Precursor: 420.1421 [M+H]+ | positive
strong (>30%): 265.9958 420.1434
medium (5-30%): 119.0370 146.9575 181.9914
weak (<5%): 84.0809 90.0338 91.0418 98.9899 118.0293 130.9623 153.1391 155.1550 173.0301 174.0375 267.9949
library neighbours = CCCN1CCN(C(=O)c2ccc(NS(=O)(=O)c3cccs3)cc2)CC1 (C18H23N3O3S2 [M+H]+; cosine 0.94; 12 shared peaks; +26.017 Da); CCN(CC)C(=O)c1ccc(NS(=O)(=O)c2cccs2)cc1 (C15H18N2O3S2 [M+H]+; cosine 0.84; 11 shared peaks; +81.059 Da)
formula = C20H25N3O3S2
fragments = 265.9958 C11H8NO3S2+, 181.9914 C7H4NO3S+, 155.1550 C9H19N2+, 146.9575 C4H3O2S2+, 119.0370 C7H5NO+
smiles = c1cc(C(=O)N2CCC(N3CCCC3)CC2)ccc1NS(=O)(=O)c1cccs1
instrument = Bruker timsTOF Pro 2
collision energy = 20/40/60 eV combined
ccs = 203.8
